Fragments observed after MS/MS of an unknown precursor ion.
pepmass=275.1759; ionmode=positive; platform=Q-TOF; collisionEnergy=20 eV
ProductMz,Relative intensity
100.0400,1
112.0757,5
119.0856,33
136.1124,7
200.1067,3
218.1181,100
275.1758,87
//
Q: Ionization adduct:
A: [M+H]+
Q: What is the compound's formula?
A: C16H22N2O2
Q: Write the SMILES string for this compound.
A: C1C(=O)N(CC)CC1C(=O)NCCc1cccc(C)c1
